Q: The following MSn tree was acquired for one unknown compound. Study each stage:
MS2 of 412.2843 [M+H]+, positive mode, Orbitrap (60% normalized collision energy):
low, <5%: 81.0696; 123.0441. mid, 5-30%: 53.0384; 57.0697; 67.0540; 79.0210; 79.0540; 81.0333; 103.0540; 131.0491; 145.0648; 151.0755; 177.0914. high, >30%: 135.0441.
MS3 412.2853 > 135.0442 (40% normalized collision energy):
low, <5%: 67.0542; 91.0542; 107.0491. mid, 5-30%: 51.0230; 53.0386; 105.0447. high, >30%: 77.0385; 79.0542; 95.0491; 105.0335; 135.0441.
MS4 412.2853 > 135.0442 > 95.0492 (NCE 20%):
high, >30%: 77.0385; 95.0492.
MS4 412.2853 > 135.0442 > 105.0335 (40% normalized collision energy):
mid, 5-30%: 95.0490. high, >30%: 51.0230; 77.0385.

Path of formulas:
C26H38NO3+ -(C18H31NO)-> C8H7O2+ -(C2O)-> C6H7O+
C26H38NO3+ -(C18H31NO)-> C8H7O2+ -(CH2O)-> C7H5O+
Question: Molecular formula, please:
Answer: C26H37NO3
Question: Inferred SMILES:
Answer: CC(C)CNC(=O)C=CC=CCCCCCCCCC=Cc1ccc2c(c1)OCO2
Question: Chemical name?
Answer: Brachystamide b
